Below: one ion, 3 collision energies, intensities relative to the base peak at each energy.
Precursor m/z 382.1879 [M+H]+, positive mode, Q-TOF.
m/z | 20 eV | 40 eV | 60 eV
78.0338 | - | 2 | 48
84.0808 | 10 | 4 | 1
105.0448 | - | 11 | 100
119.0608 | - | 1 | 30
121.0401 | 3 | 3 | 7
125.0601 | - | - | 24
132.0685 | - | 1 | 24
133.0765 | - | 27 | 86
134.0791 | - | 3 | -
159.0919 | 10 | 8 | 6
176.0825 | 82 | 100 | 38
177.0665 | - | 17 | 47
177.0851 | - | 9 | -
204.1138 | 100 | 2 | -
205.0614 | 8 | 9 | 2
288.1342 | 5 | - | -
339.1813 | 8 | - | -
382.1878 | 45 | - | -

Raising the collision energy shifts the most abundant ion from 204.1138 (C11H14N3O+) to 105.0448 (C6H5N2+).
FRAGMENTS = 204.1138 C11H14N3O+, 177.0665 C9H9N2O2+, 176.0825 C9H10N3O+, 159.0919 C10H11N2+, 133.0765 C8H9N2+, 132.0685 C8H8N2+, 125.0601 C7H9O2+, 119.0608 C7H7N2+
FORMULA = C20H23N5O3
SMILES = COc1ccc(-c2noc(N3CCC(Nc4cccnc4)CC3)n2)cc1OC
